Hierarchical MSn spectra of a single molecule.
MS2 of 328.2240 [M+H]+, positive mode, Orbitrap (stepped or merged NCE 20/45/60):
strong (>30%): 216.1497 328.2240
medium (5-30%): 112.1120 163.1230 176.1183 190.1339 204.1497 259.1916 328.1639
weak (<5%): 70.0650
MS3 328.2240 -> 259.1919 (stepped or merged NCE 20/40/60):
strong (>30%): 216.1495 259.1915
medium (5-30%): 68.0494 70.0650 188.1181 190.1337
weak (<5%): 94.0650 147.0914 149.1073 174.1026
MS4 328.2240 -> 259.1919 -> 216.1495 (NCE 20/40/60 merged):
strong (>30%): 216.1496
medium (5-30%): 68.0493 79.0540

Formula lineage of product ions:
C17H26N7+ -(C2H3N3)-> C15H23N4+ -(C2H5N)-> C13H18N3+
- What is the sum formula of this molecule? C17H25N7
- Proposed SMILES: Cc1nc(C2CC2)nc(N2CCN(CCn3ccnn3)CC2)c1C
